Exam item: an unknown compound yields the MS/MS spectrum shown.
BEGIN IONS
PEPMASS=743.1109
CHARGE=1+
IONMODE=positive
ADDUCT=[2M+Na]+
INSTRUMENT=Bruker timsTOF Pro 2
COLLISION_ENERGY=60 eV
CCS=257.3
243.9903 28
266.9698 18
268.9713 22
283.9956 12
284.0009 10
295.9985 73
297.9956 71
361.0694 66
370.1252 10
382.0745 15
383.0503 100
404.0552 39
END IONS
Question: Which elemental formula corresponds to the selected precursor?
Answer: C34H32N4NaO6S4+
Question: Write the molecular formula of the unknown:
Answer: C17H16N2O3S2
Question: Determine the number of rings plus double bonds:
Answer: 11
Question: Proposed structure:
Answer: O=C(NCC1COCCO1)c1ccc(-c2nc3ccccc3s2)s1
